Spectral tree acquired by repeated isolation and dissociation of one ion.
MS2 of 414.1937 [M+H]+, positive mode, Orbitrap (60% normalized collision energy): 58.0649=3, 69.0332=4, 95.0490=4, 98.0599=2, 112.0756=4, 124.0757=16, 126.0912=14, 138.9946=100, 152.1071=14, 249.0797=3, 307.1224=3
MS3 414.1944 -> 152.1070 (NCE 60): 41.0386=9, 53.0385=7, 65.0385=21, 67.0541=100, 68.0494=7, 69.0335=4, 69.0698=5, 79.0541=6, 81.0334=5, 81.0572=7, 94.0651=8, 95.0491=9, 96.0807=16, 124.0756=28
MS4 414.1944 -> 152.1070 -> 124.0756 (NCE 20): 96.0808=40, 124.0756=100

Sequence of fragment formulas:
C23H29ClN3O2+ -(C14H15ClN2O)-> C9H14NO+ -(C2H4)-> C7H10NO+
Based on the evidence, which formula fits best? C23H28ClN3O2. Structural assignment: CN(CCCNC(=O)C1CCCN(C(=O)c2cccc(Cl)c2)C1)c1ccccc1. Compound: 1-(3-chlorobenzoyl)-N-{3-[methyl(phenyl)amino]propyl}piperidine-3-carboxamide.
